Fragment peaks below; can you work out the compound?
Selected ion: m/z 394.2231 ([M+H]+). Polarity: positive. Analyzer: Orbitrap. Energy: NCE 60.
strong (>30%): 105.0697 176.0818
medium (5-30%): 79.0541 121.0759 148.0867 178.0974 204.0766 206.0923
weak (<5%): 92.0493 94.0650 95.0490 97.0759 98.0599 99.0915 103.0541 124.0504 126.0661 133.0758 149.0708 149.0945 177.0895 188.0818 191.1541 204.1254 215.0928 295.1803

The [M+H]+ assignment implies a neutral mass of 394.2231 - 1.0073 = 393.2158 Da.
Formula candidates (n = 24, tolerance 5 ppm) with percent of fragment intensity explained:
C17H28ClN9 +0.5 ppm, 86%
C17H27F4N5O +1.7 ppm, 53%
C22H27N5O2 -1.7 ppm, 100%
C13H29FN9O2P -1.9 ppm, 95%
C19H28FN5O3 -4.6 ppm, 99%
Result: C22H27N5O2 (-1.7 ppm, RDBE 12). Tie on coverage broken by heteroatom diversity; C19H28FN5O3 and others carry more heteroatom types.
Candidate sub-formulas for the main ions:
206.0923 C10H12N3O2+, loss of C12H16N2
204.0766 C10H10N3O2+, loss of C12H18N2
191.1541 C12H19N2+, loss of C10H9N3O2
178.0974 C9H12N3O+, loss of C13H16N2O
176.0818 C9H10N3O+, loss of C13H18N2O
148.0867 C8H10N3+, loss of C14H18N2O2
121.0759 C7H9N2+, loss of C15H19N3O2
105.0697 C8H9+, loss of C14H19N5O2
79.0541 C6H7+, loss of C16H21N5O2
Structural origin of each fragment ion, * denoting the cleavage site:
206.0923 *C(=O)Cc1c(C)nc2cc(=O)[nH]n2c1C
204.0766 *C(=O)Cc1c(C)nc2cc(=O)[nH]n2c1C
191.1541 *N1CCN(CCc2ccccc2)CC1
178.0974 *Cc1c(C)nc2cc(=O)[nH]n2c1C
Taken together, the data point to c1(C)nc2cc(=O)[nH]n2c(C)c1CC(=O)N1CCN(CCc2ccccc2)CC1 (C22H27N5O2).
